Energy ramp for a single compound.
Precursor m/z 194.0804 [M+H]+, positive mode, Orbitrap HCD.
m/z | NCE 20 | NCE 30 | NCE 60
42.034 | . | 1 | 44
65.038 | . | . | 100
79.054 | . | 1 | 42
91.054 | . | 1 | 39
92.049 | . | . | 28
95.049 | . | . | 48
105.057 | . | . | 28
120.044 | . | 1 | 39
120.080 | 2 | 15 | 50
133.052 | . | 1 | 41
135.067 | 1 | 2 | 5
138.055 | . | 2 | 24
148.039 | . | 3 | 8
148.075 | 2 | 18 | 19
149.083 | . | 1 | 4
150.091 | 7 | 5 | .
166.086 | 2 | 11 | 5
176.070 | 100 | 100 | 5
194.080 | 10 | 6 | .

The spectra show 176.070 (C10H10NO2+) as the strongest signal at low energy, with 65.038 (C5H5+) taking its place at high energy.
{"fragments": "176.070 C10H10NO2+, 166.086 C9H12NO2+, 148.075 C9H10NO+, 138.055 C7H8NO2+, 133.052 C8H7NO+, 120.080 C8H10N+, 120.044 C7H6NO+, 105.057 C7H7N+", "formula": "C10H11NO3", "smiles": "CN1CCOc2c(C(=O)O)cccc21"}
